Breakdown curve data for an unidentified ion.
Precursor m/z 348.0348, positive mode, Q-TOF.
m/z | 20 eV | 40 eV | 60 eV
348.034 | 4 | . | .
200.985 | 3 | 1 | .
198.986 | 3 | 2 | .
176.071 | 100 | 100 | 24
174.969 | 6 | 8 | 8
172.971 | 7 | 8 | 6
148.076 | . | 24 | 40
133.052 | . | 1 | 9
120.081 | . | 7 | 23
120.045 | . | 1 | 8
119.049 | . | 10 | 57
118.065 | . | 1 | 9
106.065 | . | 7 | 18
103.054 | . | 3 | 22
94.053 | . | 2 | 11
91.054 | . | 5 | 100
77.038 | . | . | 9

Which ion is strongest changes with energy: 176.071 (C10H10NO2+) at the low end, 91.054 (C7H7+) at the high end.
ADDUCT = [M+H]+
FRAGMENTS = 176.071 C10H10NO2+; 148.076 C9H10NO+; 120.081 C8H10N+; 119.049 C8H7O+; 106.065 C7H8N+; 103.054 C8H7+; 94.053 C5H6N2+; 91.054 C7H7+
FORMULA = C15H14BrN3O2
SMILES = CC(Nc1ccc(Br)cn1)c1ccc2c(c1)NC(=O)CO2
